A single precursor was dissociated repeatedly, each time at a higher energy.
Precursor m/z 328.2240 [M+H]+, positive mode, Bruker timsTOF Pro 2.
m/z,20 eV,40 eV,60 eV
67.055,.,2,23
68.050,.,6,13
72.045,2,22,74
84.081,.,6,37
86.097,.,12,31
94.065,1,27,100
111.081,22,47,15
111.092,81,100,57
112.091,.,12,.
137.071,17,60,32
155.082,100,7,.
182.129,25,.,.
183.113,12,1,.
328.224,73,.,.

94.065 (C6H8N+) becomes the base peak at high energy, while 155.082 (C7H11N2O2+) holds that role at low energy.
- Which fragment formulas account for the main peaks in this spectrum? 183.113 C9H15N2O2+, 182.129 C9H16N3O+, 155.082 C7H11N2O2+, 137.071 C7H9N2O+, 111.092 C6H11N2+, 111.081 C7H11O+, 94.065 C6H8N+, 86.097 C5H12N+
- Composition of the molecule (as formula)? C16H29N3O4
- Structure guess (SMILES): CN(C)C(=O)N1CCC(C(=O)NC(CC)(CC)CC(=O)O)CC1
